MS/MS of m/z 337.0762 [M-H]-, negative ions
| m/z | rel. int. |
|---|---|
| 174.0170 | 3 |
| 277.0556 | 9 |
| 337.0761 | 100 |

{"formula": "C12H18O11", "fragments": "277.0556 C10H13O9-", "np_class": "Carbohydrates > Saccharides > Monosaccharides", "name": "ascorbyl glucoside", "smiles": "O=C1OC(C(O)CO)C(O)=C1OC1OC(CO)C(O)C(O)C1O", "reported_from": "Lycium barbarum", "instrument": "Orbitrap ID-X", "collision_energy": "NCE 20%"}
